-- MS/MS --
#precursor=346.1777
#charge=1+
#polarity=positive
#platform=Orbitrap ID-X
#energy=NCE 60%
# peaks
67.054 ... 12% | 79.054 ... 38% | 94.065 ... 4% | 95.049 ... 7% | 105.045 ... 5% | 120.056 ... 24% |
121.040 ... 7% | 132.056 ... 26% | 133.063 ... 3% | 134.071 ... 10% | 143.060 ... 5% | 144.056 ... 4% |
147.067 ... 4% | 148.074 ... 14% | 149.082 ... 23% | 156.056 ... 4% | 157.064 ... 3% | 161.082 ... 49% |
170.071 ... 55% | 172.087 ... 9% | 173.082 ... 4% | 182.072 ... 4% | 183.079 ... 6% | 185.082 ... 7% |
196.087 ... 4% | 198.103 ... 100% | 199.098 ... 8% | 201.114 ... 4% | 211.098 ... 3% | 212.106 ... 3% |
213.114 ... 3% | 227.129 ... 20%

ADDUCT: [M+H]+
FORMULA: C19H19N7
SMILES: C1C2CCN(c3nc4cccnc4n3C)C2CN1c1ccc(C#N)cn1
